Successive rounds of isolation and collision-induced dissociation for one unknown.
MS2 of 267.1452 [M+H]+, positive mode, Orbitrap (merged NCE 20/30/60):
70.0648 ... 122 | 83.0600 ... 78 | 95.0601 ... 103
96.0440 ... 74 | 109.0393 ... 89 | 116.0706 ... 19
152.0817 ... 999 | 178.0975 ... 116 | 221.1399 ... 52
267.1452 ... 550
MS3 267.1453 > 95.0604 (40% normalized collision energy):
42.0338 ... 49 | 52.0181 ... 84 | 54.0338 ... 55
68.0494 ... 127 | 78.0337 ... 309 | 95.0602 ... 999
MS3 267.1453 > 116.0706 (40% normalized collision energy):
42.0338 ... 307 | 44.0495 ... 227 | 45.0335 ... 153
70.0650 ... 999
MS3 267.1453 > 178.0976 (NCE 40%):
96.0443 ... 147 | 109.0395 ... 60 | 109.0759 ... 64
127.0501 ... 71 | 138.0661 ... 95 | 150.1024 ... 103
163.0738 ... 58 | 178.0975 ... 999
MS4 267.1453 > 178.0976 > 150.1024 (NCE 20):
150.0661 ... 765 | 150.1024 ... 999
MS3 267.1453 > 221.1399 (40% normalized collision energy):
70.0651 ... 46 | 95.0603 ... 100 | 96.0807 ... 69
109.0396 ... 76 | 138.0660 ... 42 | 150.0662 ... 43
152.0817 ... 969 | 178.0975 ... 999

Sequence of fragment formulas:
C12H19N4O3+ -(C7H12N2O3)-> C5H7N2+
C12H19N4O3+ -(C7H9N3O)-> C5H10NO2+
C12H19N4O3+ -(C3H7NO2)-> C9H12N3O+ -(CO)-> C8H12N3+
C12H19N4O3+ -(CH2O2)-> C11H17N4O+
1. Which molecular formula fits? C12H18N4O3
2. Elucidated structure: COc1ccnc(N2CCN(C(C)C(=O)O)CC2)n1
